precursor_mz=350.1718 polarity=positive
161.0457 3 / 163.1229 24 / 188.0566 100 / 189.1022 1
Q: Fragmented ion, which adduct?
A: [M+H]+
Q: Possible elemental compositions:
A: C18H19N7O (-1.7 ppm), C17H23N3O5 (+2.2 ppm), C16H28ClNO5 (-3.1 ppm), C11H25F2N3O7 (-4.4 ppm); 25 CHNOPSFCl formulas within 5 ppm
Q: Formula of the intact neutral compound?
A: C18H19N7O
Q: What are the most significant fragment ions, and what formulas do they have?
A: 188.0566 C8H6N5O+, 163.1229 C10H15N2+
Q: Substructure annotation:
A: urea, pyridine, piperidine
Q: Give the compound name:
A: 4-(pyridin-3-yl)-N-[6-(2H-1,2,3-triazol-2-yl)pyridin-3-yl]piperidine-1-carboxamide
Q: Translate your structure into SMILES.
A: O=C(Nc1ccc(-n2nccn2)nc1)N1CCC(c2cccnc2)CC1
Q: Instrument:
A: Orbitrap ID-X
Q: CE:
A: NCE 30
